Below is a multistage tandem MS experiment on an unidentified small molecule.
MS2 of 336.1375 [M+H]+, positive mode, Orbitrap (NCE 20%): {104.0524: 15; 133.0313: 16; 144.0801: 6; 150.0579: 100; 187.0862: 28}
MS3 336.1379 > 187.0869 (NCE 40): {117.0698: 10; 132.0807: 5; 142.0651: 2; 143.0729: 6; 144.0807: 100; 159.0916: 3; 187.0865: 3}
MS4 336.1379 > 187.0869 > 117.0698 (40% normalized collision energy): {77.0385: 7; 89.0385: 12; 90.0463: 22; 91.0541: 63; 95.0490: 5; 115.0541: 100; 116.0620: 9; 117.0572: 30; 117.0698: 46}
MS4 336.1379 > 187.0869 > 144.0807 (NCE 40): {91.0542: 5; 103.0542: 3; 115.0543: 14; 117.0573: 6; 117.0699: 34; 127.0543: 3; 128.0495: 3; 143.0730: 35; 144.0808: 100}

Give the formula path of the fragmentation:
C16H22N3O3S+ -(C5H11NO2S)-> C11H11N2O+ -(CHNO)-> C10H10N+
formula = C16H21N3O3S
smiles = c12ccccc1[nH]cc2CCNC(=O)NC(CCSC)C(=O)O
